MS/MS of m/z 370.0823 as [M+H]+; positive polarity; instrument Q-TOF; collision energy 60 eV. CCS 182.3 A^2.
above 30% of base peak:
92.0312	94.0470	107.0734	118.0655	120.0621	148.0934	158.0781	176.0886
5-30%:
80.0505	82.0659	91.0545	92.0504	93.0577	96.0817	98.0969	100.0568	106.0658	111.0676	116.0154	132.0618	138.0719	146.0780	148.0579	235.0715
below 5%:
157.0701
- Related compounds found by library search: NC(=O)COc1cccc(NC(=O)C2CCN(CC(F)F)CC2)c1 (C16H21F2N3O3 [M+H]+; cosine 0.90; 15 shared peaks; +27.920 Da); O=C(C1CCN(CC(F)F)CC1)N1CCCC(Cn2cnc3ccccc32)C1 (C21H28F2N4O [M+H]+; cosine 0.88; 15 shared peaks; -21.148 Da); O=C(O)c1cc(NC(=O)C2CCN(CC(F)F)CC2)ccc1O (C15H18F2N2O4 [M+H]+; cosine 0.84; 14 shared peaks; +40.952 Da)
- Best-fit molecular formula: C11H17F2N5O3S2
- Determine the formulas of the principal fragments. 158.0781 C8H10F2N+, 148.0934 C7H12F2N+, 120.0621 C5H8F2N+
- Neutral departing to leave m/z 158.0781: C3H8N4O3S2
- Sum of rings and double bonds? 5
- Enter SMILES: C1CC(C(=O)Nc2nnc(NS(C)(=O)=O)s2)CCN1CC(F)F
